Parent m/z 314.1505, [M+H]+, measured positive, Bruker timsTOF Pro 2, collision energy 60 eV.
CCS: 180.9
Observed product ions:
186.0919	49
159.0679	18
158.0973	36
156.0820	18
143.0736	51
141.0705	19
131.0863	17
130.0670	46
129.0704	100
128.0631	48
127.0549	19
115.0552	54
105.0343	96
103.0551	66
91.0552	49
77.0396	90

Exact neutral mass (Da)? 313.1426. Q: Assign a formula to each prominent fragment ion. 186.0919 C12H12NO+; 159.0679 C10H9NO+; 158.0973 C11H12N+; 156.0820 C11H10N+; 143.0736 C10H9N+; 130.0670 C9H8N+; 77.0396 C6H5+. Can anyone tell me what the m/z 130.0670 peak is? C9H8N+. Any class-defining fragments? 77.0396 = phenyl. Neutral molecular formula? C17H19N3O3. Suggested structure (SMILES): O=C1CN(C(=O)CCCc2ncc(-c3ccccc3)o2)CCN1. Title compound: 4-[4-(5-phenyl-1,3-oxazol-2-yl)butanoyl]piperazin-2-one.
